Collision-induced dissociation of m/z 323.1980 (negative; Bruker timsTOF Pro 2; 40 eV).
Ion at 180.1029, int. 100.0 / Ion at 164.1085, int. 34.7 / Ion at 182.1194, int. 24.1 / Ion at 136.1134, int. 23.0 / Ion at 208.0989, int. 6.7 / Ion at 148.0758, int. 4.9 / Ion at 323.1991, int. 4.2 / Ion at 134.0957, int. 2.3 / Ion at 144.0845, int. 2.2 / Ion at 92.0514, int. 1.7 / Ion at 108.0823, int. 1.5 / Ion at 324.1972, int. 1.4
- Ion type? [M-H]-
- Molecular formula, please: C17H28N2O4
- Interpreted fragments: 208.0989 C11H14NO3-, 182.1194 C10H16NO2-, 180.1029 C10H14NO2-, 164.1085 C10H14NO-, 136.1134 C9H14N-
- Degree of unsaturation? 5
- SMILES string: CC1CN(C(=O)CN2C(C(=O)O)CC3CCCCC32)CC(C)O1
- Compound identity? 1-[2-(2,6-dimethylmorpholin-4-yl)-2-oxoethyl]-octahydro-1H-indole-2-carboxylic acid
